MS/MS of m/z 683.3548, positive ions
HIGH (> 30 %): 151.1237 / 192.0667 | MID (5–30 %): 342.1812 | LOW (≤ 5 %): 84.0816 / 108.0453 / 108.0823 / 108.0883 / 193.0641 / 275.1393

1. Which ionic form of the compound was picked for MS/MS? [2M+H]+
2. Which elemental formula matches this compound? C19H23N3O3
3. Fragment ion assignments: 342.1812 C19H24N3O3+; 192.0667 C10H10NO3+; 151.1237 C9H15N2+; 108.0823 C7H10N+; 84.0816 C5H10N+
4. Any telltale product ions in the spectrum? 84.0816 = tetrahydropyridinium (piperidine type)
5. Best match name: N-{4-hydroxy-3-[4-(1H-pyrrol-1-yl)piperidine-1-carbonyl]phenyl}propanamide
6. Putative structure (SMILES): CCC(=O)Nc1ccc(O)c(C(=O)N2CCC(n3cccc3)CC2)c1
7. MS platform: Bruker timsTOF Pro 2
8. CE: 60 eV
9. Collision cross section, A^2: 264.4
